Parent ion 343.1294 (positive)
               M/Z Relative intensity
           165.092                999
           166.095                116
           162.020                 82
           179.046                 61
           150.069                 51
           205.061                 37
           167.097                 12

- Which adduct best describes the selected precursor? [M+H]+
- Which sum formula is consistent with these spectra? C18H18N2O5
- Give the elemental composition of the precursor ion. C18H19N2O5+
- how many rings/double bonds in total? 11
- Structure, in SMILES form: COc1ccc(OC)c(C(C)NC(=O)c2ncoc2-c2ccco2)c1
- Instrument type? Bruker timsTOF Pro 2
- Collision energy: 20 eV
- Collision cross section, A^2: 179.0
